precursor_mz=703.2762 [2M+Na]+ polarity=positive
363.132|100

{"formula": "C19H20N2O4", "fragments": "363.132 C19H20N2NaO4+", "instrument": "Bruker timsTOF Pro 2", "collision_energy": "40 eV", "ccs": "255.9"}
